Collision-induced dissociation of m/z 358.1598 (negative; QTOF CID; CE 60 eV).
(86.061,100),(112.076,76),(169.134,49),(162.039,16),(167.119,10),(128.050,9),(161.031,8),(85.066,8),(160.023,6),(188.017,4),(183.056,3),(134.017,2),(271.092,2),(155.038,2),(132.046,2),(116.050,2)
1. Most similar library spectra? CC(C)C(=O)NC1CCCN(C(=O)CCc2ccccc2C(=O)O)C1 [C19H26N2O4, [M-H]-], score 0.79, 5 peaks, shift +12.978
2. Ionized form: [M-H]-
3. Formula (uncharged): C19H25N3O2S
4. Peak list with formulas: 169.134 C9H17N2O-, 112.076 C6H10NO-, 86.061 C4H8NO-
5. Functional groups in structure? amide, piperidine, thiophene
6. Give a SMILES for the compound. Cc1ccc(-c2c[nH]cc2C(=O)N2CCC(NC(=O)C(C)C)CC2)s1
